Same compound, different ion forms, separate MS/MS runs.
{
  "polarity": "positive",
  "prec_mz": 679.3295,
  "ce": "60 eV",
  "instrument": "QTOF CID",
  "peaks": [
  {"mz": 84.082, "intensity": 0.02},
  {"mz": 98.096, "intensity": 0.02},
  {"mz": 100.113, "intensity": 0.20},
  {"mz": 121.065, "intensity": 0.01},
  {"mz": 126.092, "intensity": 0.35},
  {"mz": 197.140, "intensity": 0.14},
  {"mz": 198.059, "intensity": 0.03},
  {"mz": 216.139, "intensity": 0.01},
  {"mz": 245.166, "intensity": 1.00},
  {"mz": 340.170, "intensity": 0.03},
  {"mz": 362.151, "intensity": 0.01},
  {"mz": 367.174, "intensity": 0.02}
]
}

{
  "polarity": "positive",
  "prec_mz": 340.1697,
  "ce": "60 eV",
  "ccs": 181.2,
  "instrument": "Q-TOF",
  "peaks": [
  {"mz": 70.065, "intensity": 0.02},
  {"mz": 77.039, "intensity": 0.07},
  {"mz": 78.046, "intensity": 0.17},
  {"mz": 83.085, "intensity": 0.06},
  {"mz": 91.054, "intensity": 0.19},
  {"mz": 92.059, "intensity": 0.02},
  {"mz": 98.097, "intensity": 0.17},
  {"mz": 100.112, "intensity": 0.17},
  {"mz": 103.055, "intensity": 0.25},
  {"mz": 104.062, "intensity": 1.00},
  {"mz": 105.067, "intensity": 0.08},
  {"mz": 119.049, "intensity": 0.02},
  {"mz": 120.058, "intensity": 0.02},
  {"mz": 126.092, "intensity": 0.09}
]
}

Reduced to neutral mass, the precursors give 339.1611 from 679.3295 as [2M+H]+, 339.1624 from 340.1697 as [M+H]+.
Formula: C16H25N3O3S
Fragments: from the [2M+H]+ precursor, 245.166 C15H21N2O+; 198.059 C9H12NO2S+; 126.092 C7H12NO+; 100.113 C6H14N+
Smiles: CNS(=O)(=O)Cc1ccc(CNC(=O)N2CCCCCC2)cc1
